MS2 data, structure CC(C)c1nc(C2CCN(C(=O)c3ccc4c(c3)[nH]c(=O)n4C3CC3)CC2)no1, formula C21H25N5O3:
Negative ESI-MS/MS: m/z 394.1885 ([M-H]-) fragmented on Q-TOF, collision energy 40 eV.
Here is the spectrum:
111.0563   0.89 (C5H7N2O-)
172.0645   0.16
228.0779   0.12 (C12H10N3O2-)
254.0937   0.21 (C14H12N3O2-)
280.1090   0.27
281.1059   0.11
282.1255   0.62 (C16H16N3O2-)
296.1152   0.15 (C15H14N5O2-)
307.1208   0.24
309.1362   0.38
324.1477   1.00 (C17H18N5O2-)
394.1892   0.19 (C21H24N5O3-)
CCS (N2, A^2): 213.6
